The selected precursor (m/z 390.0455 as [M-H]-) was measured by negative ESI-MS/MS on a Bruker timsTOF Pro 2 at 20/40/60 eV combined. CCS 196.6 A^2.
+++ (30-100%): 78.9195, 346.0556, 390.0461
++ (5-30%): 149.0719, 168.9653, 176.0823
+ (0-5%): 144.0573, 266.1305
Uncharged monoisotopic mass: 391.0532. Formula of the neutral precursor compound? C17H18BrN3O3. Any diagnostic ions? 78.9195 = bromide. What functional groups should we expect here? carboxylic acid; methoxy; tertiary amine; benzene ring; pyrimidine; aryl bromide. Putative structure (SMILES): c1cc(C(=O)O)cc(Br)c1CN1CCc2nc(COC)ncc2C1.
